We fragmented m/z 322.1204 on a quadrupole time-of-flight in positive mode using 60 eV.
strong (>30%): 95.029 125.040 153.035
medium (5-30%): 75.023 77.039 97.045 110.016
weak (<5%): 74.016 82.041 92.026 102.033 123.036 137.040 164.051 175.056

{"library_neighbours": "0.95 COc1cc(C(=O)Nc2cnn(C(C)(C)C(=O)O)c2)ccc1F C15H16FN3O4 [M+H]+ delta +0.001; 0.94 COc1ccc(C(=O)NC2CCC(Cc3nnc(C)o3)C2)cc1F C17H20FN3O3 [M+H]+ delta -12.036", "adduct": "[M+H]+", "candidate_formulas": "C15H16FN3O4 (+2.0 ppm), C13H18F3N3OS (+2.7 ppm), C10H19N5O5S (+7.6 ppm), C13H16ClN7O (+8.2 ppm), C8H21F2N5O2S2 (+8.3 ppm); 51 CHNOPSFCl formulas within 10 ppm", "formula": "C15H16FN3O4", "precursor_ion": "C15H17FN3O4+", "fragments": "153.035 C8H6FO2+, 125.040 C7H6FO+, 95.029 C6H4F+", "smiles": "COc1ccc(C(=O)Nc2cnn(C(C)(C)C(=O)O)c2)cc1F"}
